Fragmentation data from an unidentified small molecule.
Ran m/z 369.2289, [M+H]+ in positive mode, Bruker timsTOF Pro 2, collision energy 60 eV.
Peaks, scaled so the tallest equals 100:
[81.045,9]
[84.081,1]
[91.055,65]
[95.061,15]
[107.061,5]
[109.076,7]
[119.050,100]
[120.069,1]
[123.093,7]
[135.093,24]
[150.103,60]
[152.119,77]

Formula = C21H28N4O2
Smiles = Cc1ccccc1C(=O)NC(C(=O)N1CCC(c2ccn[nH]2)CC1)C(C)C
Name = 2-methyl-N-{3-methyl-1-oxo-1-[4-(1H-pyrazol-5-yl)piperidin-1-yl]butan-2-yl}benzamide
